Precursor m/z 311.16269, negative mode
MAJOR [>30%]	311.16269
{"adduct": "[M-H]-", "formula": "C16H20N6O", "instrument": "Orbitrap ID-X", "collision_energy": "20% (normalized)"}
